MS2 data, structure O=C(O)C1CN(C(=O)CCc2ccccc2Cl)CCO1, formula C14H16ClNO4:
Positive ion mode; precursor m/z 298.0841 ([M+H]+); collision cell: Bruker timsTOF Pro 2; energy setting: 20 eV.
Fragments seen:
5 to 30%: 86.061 [C4H8NO+]; 167.027 [C9H8ClO+]; 252.079 [C13H15ClNO2+] | over 30%: 132.066 [C5H10NO3+]; 139.032 [C8H8Cl+]; 298.084 [C14H17ClNO4+]
